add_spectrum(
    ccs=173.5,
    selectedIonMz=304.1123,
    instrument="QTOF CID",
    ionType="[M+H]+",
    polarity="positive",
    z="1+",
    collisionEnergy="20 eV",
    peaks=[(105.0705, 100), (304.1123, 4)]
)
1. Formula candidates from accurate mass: C13H11F2N7 (+2.1 ppm), C9H16F3N3O5 (+2.7 ppm), C15H17N3O2S (+2.9 ppm), C20H14FNO (-3.0 ppm); 44 CHNOPSFCl formulas within 10 ppm
2. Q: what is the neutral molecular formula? C15H17N3O2S
3. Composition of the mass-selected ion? C15H18N3O2S+
4. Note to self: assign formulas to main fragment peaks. 105.0705 C8H9+
5. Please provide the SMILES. Cc1ccc(CSc2nnc(CN3CCCC3=O)o2)cc1
